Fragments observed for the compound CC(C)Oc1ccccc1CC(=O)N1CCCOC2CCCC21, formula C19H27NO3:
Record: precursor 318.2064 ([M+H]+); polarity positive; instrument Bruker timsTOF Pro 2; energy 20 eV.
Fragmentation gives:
135.0446 → 6, 142.1233 → 28, 276.1601 → 100, 318.2072 → 57
